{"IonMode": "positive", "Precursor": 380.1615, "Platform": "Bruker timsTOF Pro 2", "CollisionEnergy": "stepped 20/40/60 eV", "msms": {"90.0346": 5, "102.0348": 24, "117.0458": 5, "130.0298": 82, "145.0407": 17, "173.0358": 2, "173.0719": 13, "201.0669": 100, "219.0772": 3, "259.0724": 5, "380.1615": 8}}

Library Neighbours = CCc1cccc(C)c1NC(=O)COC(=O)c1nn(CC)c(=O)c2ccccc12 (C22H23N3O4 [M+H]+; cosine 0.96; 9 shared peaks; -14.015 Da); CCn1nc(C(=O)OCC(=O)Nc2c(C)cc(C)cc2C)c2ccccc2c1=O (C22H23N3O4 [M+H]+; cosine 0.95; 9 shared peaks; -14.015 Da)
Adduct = [M+H]+
Neutral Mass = 379.1532
Candidate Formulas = C9H24F3N9S2 (-1.6 ppm), C11H25ClF3N7S (+2.5 ppm), C21H21N3O4 (+2.7 ppm), C21H21F4NO (-4.5 ppm), C16H19F2N7O2 (-6.9 ppm); 90 CHNOPSFCl formulas within 10 ppm
Formula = C21H21N3O4
Fragments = 201.0669 C11H9N2O2+, 130.0298 C8H4NO+, 102.0348 C7H4N+
Groups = ester; amide; benzene ring
Smiles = CCn1nc(C(=O)OCC(=O)Nc2c(C)cccc2C)c2ccccc2c1=O
Name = [(2,6-dimethylphenyl)carbamoyl]methyl 3-ethyl-4-oxo-3,4-dihydrophthalazine-1-carboxylate
